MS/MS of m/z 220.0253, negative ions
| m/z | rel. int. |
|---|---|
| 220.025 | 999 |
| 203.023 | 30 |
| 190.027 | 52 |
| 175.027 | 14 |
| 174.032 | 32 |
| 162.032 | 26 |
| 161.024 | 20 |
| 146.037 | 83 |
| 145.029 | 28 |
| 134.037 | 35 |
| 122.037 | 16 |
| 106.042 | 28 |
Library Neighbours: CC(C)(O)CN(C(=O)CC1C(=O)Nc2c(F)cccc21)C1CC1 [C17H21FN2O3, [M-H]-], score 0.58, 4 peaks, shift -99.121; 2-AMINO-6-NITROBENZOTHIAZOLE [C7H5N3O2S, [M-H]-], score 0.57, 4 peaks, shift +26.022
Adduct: [M-H]-
Formula: C10H7NO5
Fragments: 203.023 C10H5NO4-, 190.027 C10H6O4-, 174.032 C10H6O3-, 146.037 C9H6O2-, 134.037 C8H6O2-
Smiles: Cc1cc(=O)oc2c([N+](=O)[O-])c(O)ccc12
Instrument: Orbitrap ID-X
Collision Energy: NCE 20/45/60 merged
